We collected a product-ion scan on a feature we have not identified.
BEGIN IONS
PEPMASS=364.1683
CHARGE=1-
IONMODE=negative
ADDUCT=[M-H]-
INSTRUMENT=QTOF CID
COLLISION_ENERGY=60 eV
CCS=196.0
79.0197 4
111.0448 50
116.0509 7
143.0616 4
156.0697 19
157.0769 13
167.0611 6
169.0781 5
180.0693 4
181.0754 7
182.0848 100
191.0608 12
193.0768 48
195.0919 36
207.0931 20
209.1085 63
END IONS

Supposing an [M-H]- ion, M works out to 364.1683 + 1.0073 = 365.1756 Da.
55 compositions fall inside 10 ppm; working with C21H23N3O3 (+4.5 ppm; RDBE 12).
Fragment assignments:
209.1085 C14H13N2-, loss of C7H9NO3
207.0931 C14H11N2-, loss of C7H11NO3
193.0768 C13H9N2-, loss of C8H13NO3
182.0848 C12H10N2-, loss of C9H12NO3
167.0611 C11H7N2-, loss of C10H15NO3
157.0769 C10H9N2-, loss of C11H13NO3
156.0697 C10H8N2-, loss of C11H14NO3
116.0509 C8H6N-, loss of C13H16N2O3
111.0448 C6H7O2-, loss of C15H15N3O
Final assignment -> 1-[5-(methoxymethyl)furan-2-carbonyl]-2-(4-phenyl-1H-imidazol-2-yl)piperidine, C21H23N3O3, COCc1ccc(C(=O)N2CCCCC2c2nc(-c3ccccc3)c[nH]2)o1
